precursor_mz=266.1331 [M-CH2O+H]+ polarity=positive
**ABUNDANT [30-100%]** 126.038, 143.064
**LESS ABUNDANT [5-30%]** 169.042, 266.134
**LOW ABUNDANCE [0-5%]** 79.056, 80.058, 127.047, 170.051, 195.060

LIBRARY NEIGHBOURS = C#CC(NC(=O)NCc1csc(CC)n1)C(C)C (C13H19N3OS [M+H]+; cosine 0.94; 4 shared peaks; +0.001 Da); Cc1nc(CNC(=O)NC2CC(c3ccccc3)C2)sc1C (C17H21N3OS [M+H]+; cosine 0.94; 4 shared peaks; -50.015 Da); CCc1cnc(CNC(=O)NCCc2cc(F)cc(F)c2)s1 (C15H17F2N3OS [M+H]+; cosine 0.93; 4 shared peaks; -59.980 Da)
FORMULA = C14H21N3O2S
GROUPS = urea; thiazole
SMILES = CC1OCCC1NC(=O)Nc1nc2c(s1)CCC2(C)C
INSTRUMENT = Bruker timsTOF Pro 2
COLLISION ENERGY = 20 eV
CCS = 164.1
